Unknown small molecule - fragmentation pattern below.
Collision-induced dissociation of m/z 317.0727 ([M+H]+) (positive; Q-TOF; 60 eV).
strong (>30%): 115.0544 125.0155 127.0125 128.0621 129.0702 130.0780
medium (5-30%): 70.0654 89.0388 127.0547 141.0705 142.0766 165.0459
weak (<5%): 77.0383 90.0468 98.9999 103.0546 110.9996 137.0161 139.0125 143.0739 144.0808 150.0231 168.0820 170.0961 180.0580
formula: C13H17ClN2O3S
groups: amide; sulfonamide; benzene ring; pyrrolidine; aryl chloride
name: 2-[2-(2-chlorophenyl)pyrrolidin-1-yl]-N-methyl-2-oxoethane-1-sulfonamide
smiles: C1(c2ccccc2Cl)CCCN1C(=O)CS(=O)(=O)NC
